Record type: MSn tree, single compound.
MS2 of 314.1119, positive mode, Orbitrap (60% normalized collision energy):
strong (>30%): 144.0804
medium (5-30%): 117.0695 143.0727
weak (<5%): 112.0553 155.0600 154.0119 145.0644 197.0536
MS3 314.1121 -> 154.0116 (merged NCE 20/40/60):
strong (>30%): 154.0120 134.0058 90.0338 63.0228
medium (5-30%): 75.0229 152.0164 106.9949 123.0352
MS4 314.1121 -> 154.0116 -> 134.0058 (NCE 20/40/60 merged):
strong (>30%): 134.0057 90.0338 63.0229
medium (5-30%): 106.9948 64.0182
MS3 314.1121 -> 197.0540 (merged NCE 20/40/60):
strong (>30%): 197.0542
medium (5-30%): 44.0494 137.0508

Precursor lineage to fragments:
C17H17FN3S+ -(C10H12N2)-> C7H5FNS+ -(FH)-> C7H4NS+
C17H17FN3S+ -(C8H7N)-> C9H10FN2S+
Adduct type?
[M+H]+
Molecular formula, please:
C17H16FN3S
Common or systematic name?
1-(2-fluorophenyl)-3-[2-(1H-indol-3-yl)ethyl]thiourea
Deduced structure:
Fc1ccccc1NC(=S)NCCc1c[nH]c2ccccc12
